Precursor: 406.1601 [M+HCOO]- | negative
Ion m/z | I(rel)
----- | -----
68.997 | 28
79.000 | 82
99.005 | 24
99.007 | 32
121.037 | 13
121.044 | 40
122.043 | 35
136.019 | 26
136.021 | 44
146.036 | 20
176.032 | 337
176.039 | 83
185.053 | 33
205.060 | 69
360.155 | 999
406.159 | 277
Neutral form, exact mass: 361.1613. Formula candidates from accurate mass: C16H22F3N3O3 (+1.6 ppm), C13H26F3N3O3S (-7.8 ppm), C21H22F3NO (-9.6 ppm); 67 CHNOPSFCl formulas within 10 ppm. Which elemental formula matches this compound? C16H22F3N3O3. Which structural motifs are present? methoxy, urea, pyridine, trifluoromethyl. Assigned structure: COC1CCC(NC(=O)NCc2ccc(OCC(F)(F)F)nc2)CC1. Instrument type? Bruker timsTOF Pro 2. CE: stepped 20/40/60 eV. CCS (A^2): 201.5.
